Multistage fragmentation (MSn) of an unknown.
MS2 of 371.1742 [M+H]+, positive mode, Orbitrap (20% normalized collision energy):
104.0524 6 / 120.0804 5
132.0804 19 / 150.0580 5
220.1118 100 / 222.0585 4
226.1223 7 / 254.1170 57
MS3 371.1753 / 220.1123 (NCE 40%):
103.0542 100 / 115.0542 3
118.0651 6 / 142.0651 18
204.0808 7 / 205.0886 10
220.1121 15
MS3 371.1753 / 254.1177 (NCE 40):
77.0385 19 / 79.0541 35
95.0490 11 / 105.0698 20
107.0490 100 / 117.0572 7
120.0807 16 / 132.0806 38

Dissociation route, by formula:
C24H23N2O2+, minus C8H9NO2 gives C16H14N+
C24H23N2O2+, minus C8H7N gives C16H16NO2+
Question: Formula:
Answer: C24H22N2O2
Question: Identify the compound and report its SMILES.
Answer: O=C(COc1ccccc1)NCC(c1ccccc1)c1c[nH]c2ccccc12
